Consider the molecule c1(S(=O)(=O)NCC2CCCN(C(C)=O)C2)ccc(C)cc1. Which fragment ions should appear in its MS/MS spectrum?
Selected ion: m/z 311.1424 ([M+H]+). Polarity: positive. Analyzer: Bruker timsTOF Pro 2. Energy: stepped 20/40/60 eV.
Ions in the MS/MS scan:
<peaks>
65.0388=35 C5H5+
70.0654=23 C4H8N+
81.0697=22 C6H9+
82.0654=54 C5H8N+
84.0810=32 C5H10N+
91.0544=631 C7H7+
96.0811=53 C6H10N+
98.0968=277 C6H12N+
111.0921=82 C6H11N2+
139.0215=126 C7H7OS+
139.1233=41 C8H15N2+
140.1075=61 C8H14NO+
155.0165=82 C7H7O2S+
269.1325=1000 C13H21N2O2S+
293.1320=108 C15H21N2O2S+
311.1430=827 C15H23N2O3S+
</peaks>
Collision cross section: 169.7
